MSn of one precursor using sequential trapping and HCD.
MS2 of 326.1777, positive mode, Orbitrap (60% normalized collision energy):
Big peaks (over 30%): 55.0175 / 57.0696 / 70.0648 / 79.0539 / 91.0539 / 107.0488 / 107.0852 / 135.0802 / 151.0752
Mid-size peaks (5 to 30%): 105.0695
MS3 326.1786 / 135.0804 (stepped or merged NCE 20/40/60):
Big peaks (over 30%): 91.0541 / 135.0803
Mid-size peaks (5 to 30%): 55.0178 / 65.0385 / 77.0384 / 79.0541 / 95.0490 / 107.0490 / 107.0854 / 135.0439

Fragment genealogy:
C17H28NO3S+, minus C8H17NO2S gives C9H11O+
{"adduct": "[M+H]+", "formula": "C17H27NO3S", "smiles": "O=S(=O)(c1ccc(OCCCC)c(C(C)C)c1)N1CCCC1", "name": "butyl 2-isopropyl-4-(1-pyrrolidinylsulfonyl)phenyl ether"}
